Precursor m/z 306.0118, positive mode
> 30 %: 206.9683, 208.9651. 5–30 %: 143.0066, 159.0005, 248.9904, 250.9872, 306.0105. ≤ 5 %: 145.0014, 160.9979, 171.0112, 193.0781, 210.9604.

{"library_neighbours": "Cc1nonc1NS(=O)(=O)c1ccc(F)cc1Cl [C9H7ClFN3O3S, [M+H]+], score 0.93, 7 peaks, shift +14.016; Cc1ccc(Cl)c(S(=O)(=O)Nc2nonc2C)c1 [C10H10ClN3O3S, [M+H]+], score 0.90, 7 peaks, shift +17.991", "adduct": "[M+H]+", "formula": "C10H9ClFN3O3S", "smiles": "c1(S(=O)(=O)Nc2nonc2C)cc(C)c(F)cc1Cl", "name": "2-chloro-4-fluoro-5-methyl-N-(4-methyl-1,2,5-oxadiazol-3-yl)benzene-1-sulfonamide", "instrument": "Bruker timsTOF Pro 2", "collision_energy": "20 eV", "ccs": "159.2"}
